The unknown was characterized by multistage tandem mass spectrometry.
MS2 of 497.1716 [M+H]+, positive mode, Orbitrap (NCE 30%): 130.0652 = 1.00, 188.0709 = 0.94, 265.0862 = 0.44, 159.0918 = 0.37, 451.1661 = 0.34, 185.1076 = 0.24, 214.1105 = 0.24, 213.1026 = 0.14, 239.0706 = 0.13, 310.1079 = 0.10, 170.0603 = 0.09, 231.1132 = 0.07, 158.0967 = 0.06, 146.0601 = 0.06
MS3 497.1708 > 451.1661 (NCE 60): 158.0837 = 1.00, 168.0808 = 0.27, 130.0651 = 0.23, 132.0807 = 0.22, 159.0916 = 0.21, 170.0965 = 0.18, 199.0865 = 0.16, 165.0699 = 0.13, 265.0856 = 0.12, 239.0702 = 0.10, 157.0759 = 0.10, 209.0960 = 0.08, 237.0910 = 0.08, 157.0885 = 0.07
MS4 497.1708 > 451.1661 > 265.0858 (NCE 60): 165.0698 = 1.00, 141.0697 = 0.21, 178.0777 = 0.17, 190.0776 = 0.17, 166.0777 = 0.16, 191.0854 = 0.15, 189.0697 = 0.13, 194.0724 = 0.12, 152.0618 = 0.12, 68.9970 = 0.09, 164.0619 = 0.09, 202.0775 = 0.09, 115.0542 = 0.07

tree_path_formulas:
C29H25N2O6+ -(CH2O2)-> C28H23N2O4+ -(C11H10N2O)-> C17H13O3+
1. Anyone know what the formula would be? C29H24N2O6
2. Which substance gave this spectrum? EiM07-19711
3. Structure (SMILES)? CC(Oc1ccc2c(-c3ccccc3)cc(=O)oc2c1)C(=O)NC(Cc1c[nH]c2ccccc12)C(=O)O
